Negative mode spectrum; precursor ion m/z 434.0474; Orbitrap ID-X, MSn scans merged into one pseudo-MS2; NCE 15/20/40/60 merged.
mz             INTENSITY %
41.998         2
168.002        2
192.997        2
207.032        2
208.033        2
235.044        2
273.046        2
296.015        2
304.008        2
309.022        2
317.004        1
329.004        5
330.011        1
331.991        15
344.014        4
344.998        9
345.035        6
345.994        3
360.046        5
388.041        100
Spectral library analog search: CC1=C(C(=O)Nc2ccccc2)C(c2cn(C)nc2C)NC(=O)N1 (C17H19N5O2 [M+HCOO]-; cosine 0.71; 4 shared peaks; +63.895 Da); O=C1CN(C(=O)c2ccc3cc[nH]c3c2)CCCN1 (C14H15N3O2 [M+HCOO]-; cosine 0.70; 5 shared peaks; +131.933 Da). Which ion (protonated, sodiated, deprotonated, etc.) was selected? [M+HCOO]-. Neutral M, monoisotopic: 389.0498. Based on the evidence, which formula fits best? C19H14Cl2FN3O. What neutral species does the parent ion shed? CH2O2 (formic acid from the adduct) to 388.041. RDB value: 13. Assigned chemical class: Harmala alkaloids. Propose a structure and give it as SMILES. CC1Cc2c([nH]c3cc(Cl)c(F)cc23)C2(N1)C(=O)Nc1ccc(Cl)cc12. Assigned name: Cipargamin.
